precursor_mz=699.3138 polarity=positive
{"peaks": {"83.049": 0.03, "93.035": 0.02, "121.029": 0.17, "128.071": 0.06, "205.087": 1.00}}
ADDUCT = [2M+H]+
FORMULA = C18H23NO6
RDBE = 8
SMILES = O=C(O)CC1CN(C(=O)c2cccc(OCC3CCCO3)c2)CCO1
INSTRUMENT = Bruker timsTOF Pro 2
COLLISION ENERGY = 60 eV
CCS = 262.3
